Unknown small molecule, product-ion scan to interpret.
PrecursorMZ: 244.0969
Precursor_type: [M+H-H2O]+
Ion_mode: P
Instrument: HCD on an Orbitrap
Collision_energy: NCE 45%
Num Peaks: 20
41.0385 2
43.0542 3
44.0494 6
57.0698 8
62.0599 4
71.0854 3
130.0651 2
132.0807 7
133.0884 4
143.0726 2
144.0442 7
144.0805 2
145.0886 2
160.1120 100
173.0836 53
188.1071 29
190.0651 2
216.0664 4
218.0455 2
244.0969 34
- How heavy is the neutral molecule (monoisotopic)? 261.1001
- Assign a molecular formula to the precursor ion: C14H14NO3+
- Formula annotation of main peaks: 188.1071 C12H14NO+; 173.0836 C11H11NO+; 160.1120 C11H14N+
- Identify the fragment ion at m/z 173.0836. C11H11NO+
- Proposed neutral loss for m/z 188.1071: C2O2
- Formula: C14H15NO4
- Index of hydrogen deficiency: 8
- What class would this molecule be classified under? Phenylpropanoids and polyketides / Coumarins and derivatives
- Which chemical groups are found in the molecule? carboxylic acid; aniline nitrogen; benzene ring
- Compound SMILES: CCN(CC)c1ccc2cc(C(=O)O)c(=O)oc2c1
